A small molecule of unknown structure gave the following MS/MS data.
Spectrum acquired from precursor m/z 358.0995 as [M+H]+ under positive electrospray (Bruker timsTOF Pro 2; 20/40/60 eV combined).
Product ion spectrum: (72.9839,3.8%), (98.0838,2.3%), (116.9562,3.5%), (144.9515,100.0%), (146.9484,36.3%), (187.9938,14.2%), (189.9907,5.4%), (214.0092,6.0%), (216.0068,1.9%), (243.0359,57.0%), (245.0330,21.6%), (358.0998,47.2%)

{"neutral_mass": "357.0914", "precursor_ion": "C15H21ClN3O3S+", "fragments": "243.0359 C10H12ClN2OS+; 214.0092 C9H9ClNOS+; 187.9938 C7H7ClNOS+; 144.9515 C5H2ClOS+; 116.9562 C4H2ClS+", "formula": "C15H20ClN3O3S", "rdbe": "7", "groups": "amide; tertiary amine; piperazine; morpholine; thiophene; aryl chloride", "smiles": "O=C(CN1CCN(C(=O)c2ccc(Cl)s2)CC1)N1CCOCC1"}
